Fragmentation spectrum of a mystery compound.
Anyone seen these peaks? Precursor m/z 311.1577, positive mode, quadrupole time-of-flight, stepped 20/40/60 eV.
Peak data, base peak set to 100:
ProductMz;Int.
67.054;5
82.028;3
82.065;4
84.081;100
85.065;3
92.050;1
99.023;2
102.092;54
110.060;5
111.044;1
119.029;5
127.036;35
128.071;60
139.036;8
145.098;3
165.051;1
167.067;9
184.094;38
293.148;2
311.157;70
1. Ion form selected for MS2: [M+H]+
2. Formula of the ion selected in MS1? C16H21F2N2O2+
3. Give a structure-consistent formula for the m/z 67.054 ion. C5H7+
4. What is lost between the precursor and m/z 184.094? C6H9NO2
5. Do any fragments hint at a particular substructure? 84.081 = tetrahydropyridinium (piperidine type)
6. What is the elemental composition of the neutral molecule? C16H20F2N2O2
7. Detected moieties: alcohol, urea, benzene ring, piperidine, aryl fluoride
8. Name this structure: N-{[1-(2,4-difluorophenyl)cyclopropyl]methyl}-3-hydroxypiperidine-1-carboxamide
9. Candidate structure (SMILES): O=C(NCC1(c2ccc(F)cc2F)CC1)N1CCCC(O)C1
